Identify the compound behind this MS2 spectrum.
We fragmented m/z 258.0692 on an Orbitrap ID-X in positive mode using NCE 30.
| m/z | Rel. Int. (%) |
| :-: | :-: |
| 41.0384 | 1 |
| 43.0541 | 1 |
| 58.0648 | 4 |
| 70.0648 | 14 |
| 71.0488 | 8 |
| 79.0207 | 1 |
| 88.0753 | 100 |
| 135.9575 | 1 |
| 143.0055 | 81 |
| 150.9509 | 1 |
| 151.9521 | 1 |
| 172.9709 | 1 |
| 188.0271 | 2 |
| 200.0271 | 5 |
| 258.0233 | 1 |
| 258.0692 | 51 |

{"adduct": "[M+H]+", "formula": "C12H13ClFNO2", "groups": "amide; alcohol; benzene ring; aryl fluoride; aryl chloride", "smiles": "O=C(Cc1c(F)cccc1Cl)N1CC(CO)C1"}
